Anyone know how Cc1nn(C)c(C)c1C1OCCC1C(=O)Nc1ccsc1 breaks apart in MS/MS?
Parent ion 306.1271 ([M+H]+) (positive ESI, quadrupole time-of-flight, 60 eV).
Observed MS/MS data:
Large, >30%: 98.0065, 126.0018 | Medium, 5-30%: 111.0924, 100.0221, 123.0930, 135.0927, 160.0223, 137.1082, 139.0875, 82.0295, 149.1085, 134.0067, 147.0927, 109.0767, 82.0657 | Small, <5%: 70.9956, 94.0660, 108.0813, 80.0502, 106.0652
CCS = 175.6
